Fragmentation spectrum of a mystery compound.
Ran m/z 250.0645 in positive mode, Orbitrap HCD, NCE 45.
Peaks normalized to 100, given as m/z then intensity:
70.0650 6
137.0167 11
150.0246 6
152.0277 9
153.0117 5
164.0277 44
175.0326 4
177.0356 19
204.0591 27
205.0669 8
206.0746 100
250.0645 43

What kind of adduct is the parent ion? [M+H]+
Based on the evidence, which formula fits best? C11H11N3O2S
Identify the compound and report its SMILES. O=C(O)C1CCCN1c1ncnc2sccc12
